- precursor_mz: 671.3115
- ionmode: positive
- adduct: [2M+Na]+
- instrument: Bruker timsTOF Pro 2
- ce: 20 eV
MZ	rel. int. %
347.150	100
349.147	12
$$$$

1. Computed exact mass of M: 324.1605
2. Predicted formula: C17H25ClN2O2
